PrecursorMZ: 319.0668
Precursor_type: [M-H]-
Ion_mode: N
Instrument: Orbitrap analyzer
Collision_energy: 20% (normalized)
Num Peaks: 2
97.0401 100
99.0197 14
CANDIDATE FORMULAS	C14H13FN4O2S (-0.8 ppm), C9H13F5N4OS (+3.3 ppm), C13H20O5S2 (-3.6 ppm), C9H17FO11 (-4.4 ppm); 38 CHNOPSFCl formulas within 5 ppm
FORMULA	C14H13FN4O2S
FRAGMENTS	97.0401 C4H5N2O-
SMILES	Cc1cc(NC(=O)CN(C)c2nc3c(F)cccc3s2)no1
